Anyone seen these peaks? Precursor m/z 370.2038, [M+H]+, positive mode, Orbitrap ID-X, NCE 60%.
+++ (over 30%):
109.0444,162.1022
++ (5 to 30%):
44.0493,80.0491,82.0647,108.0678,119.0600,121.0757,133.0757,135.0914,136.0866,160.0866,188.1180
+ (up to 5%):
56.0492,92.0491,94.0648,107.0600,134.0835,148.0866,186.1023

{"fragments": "188.1180 C11H14N3+, 162.1022 C9H12N3+, 109.0444 C7H6F+", "diagnostic_ions": "109.0444 = fluorobenzyl", "formula": "C20H24FN5O", "name": "2-[4-(6-cyclopropylpyridazin-3-yl)piperazin-1-yl]-N-[(4-fluorophenyl)methyl]acetamide", "smiles": "O=C(CN1CCN(c2ccc(C3CC3)nn2)CC1)NCc1ccc(F)cc1"}
